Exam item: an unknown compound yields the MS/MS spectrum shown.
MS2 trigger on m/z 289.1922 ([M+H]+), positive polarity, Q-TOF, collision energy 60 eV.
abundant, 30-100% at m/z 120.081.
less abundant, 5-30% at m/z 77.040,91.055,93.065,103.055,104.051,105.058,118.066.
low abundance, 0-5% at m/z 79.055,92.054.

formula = C17H24N2O2
smiles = C1CN(C(=O)CN(C)c2ccccc2)CCC1OCC=C
